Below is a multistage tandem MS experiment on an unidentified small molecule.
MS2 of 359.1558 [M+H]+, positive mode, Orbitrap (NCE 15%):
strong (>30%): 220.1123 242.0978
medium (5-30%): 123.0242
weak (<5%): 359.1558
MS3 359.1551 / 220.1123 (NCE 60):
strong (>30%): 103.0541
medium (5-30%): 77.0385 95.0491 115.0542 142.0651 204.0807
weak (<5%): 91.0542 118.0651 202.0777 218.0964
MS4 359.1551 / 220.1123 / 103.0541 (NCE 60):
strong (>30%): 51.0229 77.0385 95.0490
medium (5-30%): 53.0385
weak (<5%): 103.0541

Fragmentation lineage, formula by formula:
C23H20FN2O+, minus C7H6FNO gives C16H14N+, minus C8H7N gives C8H7+
Which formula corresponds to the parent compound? C23H19FN2O
Inferred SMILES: O=C(NCC(c1ccccc1)c1c[nH]c2ccccc12)c1ccc(F)cc1
Structure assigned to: 4-fluoro-N-[2-(1H-indol-3-yl)-2-phenylethyl]benzamide
